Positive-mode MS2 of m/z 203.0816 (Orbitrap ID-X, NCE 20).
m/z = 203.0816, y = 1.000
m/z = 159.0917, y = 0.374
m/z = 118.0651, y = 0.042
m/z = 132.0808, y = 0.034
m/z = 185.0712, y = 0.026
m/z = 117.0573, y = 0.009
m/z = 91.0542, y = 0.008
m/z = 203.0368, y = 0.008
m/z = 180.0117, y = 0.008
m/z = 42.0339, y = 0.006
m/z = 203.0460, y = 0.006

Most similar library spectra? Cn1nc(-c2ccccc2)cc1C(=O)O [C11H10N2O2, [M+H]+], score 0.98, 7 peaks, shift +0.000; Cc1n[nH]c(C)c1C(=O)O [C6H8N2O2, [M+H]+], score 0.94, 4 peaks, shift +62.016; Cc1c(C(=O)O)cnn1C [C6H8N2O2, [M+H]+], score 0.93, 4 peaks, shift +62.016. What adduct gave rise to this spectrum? [M+H]+. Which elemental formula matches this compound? C11H10N2O2. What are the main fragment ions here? 159.0917 C10H11N2+. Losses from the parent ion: CO2 (carbon dioxide) to 159.0917. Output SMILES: Cn1ncc(C(=O)O)c1-c1ccccc1. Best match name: 1-Methyl-5-phenyl-1H-pyrazole-4-carboxylic acid.
